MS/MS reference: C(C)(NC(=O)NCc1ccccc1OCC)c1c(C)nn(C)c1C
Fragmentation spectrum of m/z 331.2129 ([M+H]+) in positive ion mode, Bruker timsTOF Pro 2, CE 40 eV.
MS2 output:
137.1083 999
111.0928 204
180.1137 110
135.0814 26
91.0553 25
Collision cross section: 180.5
